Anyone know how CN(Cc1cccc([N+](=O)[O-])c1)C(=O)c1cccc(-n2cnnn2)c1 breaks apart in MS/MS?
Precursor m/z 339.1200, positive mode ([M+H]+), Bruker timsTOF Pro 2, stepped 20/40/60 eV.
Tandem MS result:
136.0397:100 90.0464:71 145.0402:50 89.0386:33 117.0451:27 311.1142:23 90.0338:11 158.0720:9 280.0722:7 296.1037:5 234.0788:4 208.1002:4 339.1200:4 78.0462:4 254.0927:3 207.0915:3 143.0476:2 205.0765:2 131.0605:2
Collision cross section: 178.5
